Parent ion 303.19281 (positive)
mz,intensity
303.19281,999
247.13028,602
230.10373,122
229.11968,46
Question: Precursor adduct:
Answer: [M+H]+
Question: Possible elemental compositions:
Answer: C15H22N6O (+0.1 ppm), C7H24ClFN10 (-0.9 ppm), C12H23FN6O2 (-3.7 ppm), C10H22F4N6 (+4.4 ppm); 9 CHNOPSFCl formulas within 5 ppm
Question: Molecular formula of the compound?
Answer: C15H22N6O
Question: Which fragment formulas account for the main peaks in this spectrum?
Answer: 247.13028 C11H15N6O+; 230.10373 C11H12N5O+; 229.11968 C11H13N6+
Question: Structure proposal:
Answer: O=C(NC(C)(C)C)C1CCN(c2nccn3c(C)nnc23)C1
Question: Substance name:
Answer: N-tert-butyl-1-{3-methyl-[1,2,4]triazolo[4,3-a]pyrazin-8-yl}pyrrolidine-3-carboxamide
Question: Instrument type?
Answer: Orbitrap ID-X
Question: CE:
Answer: NCE 20%
